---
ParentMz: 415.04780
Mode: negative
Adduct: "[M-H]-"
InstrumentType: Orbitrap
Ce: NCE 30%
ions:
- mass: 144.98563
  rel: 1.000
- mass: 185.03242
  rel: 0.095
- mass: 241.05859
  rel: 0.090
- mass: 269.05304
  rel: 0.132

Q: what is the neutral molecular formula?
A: C18H13ClF4N2O3
Q: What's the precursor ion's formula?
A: C18H12ClF4N2O3-
Q: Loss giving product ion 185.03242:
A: C10H8ClFO3
Q: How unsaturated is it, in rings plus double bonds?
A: 11
Q: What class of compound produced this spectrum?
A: Trifluoromethylbenzenes
Q: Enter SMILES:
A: CC(O)(COc1ccc(Cl)c(F)c1)C(=O)Nc1ccc(C#N)c(C(F)(F)F)c1
Q: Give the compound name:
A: S-23
